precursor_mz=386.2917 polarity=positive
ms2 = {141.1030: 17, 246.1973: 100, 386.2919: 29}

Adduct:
[M+H]+
Based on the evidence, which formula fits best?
C22H35N5O
Precursor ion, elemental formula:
C22H36N5O+
MS2 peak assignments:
246.1973 C15H24N3+; 141.1030 C7H13N2O+
Assigned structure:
CC1CC(NC(=O)N2CCN(C3CCN(Cc4ccccc4)C3)CC2)CCN1
MS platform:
Bruker timsTOF Pro 2
Which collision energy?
20 eV
Collision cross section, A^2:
193.8
